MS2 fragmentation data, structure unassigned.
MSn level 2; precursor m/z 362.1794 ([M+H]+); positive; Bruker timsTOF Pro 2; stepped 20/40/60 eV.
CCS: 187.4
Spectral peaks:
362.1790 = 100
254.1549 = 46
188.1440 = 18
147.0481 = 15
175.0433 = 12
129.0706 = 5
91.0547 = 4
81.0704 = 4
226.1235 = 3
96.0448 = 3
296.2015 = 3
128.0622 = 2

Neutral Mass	361.1712
Fragments	254.1549 C17H20NO+, 226.1235 C15H16NO+, 188.1440 C13H18N+, 175.0433 C7H11O3S+, 147.0481 C6H11O2S+, 129.0706 C10H9+, 91.0547 C7H7+, 81.0704 C6H9+
Diagnostic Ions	91.0547 = benzyl/tropylium
Formula	C20H27NO3S
Groups	amide; benzene ring; pyrrolidine
Smiles	O=C(CC1CCCS(=O)(=O)C1)N1CC(c2ccccc2)C2(CCC2)C1
